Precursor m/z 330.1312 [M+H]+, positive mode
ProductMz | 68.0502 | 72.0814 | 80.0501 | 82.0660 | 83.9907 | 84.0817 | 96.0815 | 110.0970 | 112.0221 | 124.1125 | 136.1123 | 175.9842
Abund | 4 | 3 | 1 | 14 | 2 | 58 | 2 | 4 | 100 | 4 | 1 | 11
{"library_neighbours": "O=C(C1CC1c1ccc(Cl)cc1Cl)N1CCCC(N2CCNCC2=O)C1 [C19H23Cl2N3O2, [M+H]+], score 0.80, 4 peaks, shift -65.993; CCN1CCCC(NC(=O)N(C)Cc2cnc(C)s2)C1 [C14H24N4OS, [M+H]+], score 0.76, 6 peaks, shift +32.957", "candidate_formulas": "C14H23N3O2S2 (+2.3 ppm), C15H24NO3PS (+7.5 ppm), C12H14F3N7O (+8.3 ppm); 49 CHNOPSFCl formulas within 10 ppm", "formula": "C14H23N3O2S2", "fragments": "112.0221 C5H6NS+; 84.0817 C5H10N+; 82.0660 C5H8N+", "smiles": "CCc1ncc(S(=O)(=O)N2CCC(CN3CCCC3)C2)s1", "instrument": "Bruker timsTOF Pro 2", "collision_energy": "60 eV", "ccs": "174.7"}
